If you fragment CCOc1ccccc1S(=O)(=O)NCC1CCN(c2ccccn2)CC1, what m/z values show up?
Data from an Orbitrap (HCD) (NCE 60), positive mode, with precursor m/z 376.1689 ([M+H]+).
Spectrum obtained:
69.0695 6 C5H9+
81.0695 8 C6H9+
95.0600 30 C5H7N2+
96.0440 7
96.0804 11 C6H10N+
106.0648 6 C7H8N+
107.0600 89 C6H7N2+
113.0052 30 C5H5OS+
119.0600 11 C7H7N2+
121.0756 59 C7H9N2+
133.0757 11 C8H9N2+
135.0915 6 C8H11N2+
141.0002 40 C6H5O2S+
141.0696 10
145.0759 5 C9H9N2+
146.0835 11 C9H10N2+
147.0914 18 C9H11N2+
161.1072 6 C10H13N2+
173.1073 14 C11H13N2+
175.1229 100 C11H15N2+
